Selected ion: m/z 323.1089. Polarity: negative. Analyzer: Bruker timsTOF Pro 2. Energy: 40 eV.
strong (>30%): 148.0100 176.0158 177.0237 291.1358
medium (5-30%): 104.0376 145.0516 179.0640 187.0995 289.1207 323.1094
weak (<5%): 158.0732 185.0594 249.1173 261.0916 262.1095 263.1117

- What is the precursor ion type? [M-H]-
- What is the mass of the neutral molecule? 324.1157
- Identify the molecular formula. C16H16N6S
- Which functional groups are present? pyridine, pyrimidine
- Identify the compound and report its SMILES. c1cc(-c2nnc(Sc3ncnc4c3CCCCC4)[nH]2)ccn1
